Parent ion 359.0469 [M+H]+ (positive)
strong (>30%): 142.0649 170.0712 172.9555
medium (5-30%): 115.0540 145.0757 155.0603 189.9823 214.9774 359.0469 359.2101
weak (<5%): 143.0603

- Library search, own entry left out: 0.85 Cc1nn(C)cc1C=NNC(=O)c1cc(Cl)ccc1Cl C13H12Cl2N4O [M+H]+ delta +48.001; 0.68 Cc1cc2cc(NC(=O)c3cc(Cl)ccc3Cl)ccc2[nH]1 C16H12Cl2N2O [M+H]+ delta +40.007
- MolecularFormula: C17H12Cl2N4O
- Molecular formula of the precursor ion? C17H13Cl2N4O+
- Peak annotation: 214.9774 C8H5Cl2N2O+; 189.9823 C7H6Cl2NO+; 172.9555 C7H3Cl2O+; 170.0712 C10H8N3+; 145.0757 C9H9N2+
- Identify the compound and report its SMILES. O=C(NN=Cc1cn[nH]c1-c1ccccc1)c1ccc(Cl)cc1Cl
- MS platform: Orbitrap ID-X
- CE: 30% (normalized)
